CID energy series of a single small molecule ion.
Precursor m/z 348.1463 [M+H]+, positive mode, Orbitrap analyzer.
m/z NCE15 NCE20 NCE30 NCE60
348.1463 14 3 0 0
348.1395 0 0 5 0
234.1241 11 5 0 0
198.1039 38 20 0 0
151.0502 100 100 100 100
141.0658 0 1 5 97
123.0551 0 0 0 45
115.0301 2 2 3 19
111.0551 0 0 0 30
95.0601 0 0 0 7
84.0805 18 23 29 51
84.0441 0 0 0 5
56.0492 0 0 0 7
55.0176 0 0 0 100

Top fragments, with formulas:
234.1241 C12H16N3O2+, 198.1039 C9H13FN3O+, 151.0502 C7H7N2O2+, 123.0551 C6H7N2O+, 115.0301 C4H4FN2O+, 111.0551 C5H7N2O+, 84.0805 C5H10N+, 55.0176 C3H3O+
Which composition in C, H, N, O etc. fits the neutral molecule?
C16H18FN5O3
Report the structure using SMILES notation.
c1(C)cc(=O)n(CC(=O)N2CCC(Oc3ncc(F)cn3)CC2)cn1
